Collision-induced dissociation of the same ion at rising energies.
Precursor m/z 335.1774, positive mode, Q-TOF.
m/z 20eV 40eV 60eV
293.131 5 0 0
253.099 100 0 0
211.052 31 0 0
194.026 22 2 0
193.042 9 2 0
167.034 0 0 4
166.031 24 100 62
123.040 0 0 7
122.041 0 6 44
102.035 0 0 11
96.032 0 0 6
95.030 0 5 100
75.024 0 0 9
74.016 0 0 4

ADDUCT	[M+H]+
FRAGMENTS	253.099 C12H14FN2O3+, 211.052 C9H8FN2O3+, 194.026 C9H5FNO3+, 166.031 C8H5FNO2+, 122.041 C7H5FN+
FORMULA	C18H23FN2O3
SMILES	CC(C)N(C(=O)Cn1c(=O)oc2ccc(F)cc21)C1CCCCC1
